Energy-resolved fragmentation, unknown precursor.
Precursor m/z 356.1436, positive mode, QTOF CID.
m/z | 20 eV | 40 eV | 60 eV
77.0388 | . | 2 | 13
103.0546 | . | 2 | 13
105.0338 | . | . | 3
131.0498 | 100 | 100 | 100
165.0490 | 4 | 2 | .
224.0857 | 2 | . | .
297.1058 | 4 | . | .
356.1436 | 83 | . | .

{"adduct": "[M+H]+", "formula": "C19H21N3O2S", "smiles": "C(c1cc2ccccc2o1)N1CCC(NC(C)=O)(c2nc(C)cs2)C1"}
